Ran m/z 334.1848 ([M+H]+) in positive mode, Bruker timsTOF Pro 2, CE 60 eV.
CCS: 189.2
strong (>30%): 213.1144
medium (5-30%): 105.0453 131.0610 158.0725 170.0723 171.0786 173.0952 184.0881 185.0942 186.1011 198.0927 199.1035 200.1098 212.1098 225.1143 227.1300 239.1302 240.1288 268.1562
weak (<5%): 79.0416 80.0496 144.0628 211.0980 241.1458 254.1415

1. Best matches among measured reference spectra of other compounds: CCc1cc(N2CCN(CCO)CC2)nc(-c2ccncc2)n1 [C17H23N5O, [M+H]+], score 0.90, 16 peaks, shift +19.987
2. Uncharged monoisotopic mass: 333.1765
3. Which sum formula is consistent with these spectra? C17H21F2N5
4. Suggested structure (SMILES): CCc1cc(N2CCN(CC(F)F)CC2)nc(-c2ccncc2)n1
